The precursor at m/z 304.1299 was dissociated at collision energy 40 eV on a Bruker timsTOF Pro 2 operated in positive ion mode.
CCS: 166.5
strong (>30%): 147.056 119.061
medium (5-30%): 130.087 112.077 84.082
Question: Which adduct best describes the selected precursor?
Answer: [M+H]+
Question: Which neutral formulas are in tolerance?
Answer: C15H17N3O4 (+2.4 ppm), C13H22NO5P (-3.1 ppm), C15H18ClN5 (-8.1 ppm), C8H22FN5O2S2 (+9.0 ppm), C10H15F2N7O2 (-9.6 ppm); 36 CHNOPSFCl formulas within 10 ppm
Question: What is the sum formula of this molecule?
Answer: C15H17N3O4
Question: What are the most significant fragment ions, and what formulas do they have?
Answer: 147.056 C8H7N2O+; 130.087 C6H12NO2+; 119.061 C7H7N2+; 112.077 C6H10NO+; 84.082 C5H10N+
Question: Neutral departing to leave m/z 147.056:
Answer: C7H11NO3
Question: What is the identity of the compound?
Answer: 1-[2-(2-oxo-2,3-dihydro-1H-1,3-benzodiazol-1-yl)acetyl]piperidine-3-carboxylic acid
Question: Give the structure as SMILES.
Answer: O=C(O)C1CCCN(C(=O)Cn2c(=O)[nH]c3ccccc32)C1
